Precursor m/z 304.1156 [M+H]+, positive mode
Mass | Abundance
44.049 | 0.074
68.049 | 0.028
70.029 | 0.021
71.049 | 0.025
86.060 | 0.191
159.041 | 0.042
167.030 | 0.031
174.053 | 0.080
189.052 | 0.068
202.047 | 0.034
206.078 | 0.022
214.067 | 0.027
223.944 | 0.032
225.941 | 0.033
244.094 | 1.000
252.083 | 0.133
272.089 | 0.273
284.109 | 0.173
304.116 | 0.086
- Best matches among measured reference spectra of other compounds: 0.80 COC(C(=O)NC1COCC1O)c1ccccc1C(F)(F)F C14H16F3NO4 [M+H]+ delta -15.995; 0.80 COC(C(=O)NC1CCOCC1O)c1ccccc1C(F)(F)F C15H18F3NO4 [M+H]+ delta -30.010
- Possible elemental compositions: C14H16F3NO3 (+0.3 ppm), C20H17NS (+0.5 ppm), C9H17ClF3N5O (+3.1 ppm), C17H18FNOS (-3.3 ppm); 23 CHNOPSFCl formulas within 5 ppm
- Which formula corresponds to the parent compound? C14H16F3NO3
- Looking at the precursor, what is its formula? C14H17F3NO3+
- Top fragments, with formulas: 284.109 C14H16F2NO3+, 272.089 C13H13F3NO2+, 252.083 C13H12F2NO2+, 244.094 C12H13F3NO+, 86.060 C4H8NO+
- What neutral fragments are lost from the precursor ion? FH (hydrogen fluoride) to 284.109, CH4O (methanol) to 272.089
- Annotation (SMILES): C1C(O)CC1NC(=O)C(OC)c1ccccc1C(F)(F)F
- Instrument: Orbitrap ID-X
- Collision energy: 20% (normalized)
